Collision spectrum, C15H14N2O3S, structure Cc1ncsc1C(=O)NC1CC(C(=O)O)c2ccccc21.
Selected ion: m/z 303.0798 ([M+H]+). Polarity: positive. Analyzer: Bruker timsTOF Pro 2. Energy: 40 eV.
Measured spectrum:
mz = [73.011, 98.006, 100.022, 115.055, 117.070, 126.001, 133.065, 143.028]
intensity = [14, 3, 100, 19, 4, 21, 24, 93]
ann = ["", "C4H4NS+", "C4H6NS+", "C9H7+", "C9H9+", "C5H4NOS+", "C9H9O+", "C5H7N2OS+"]
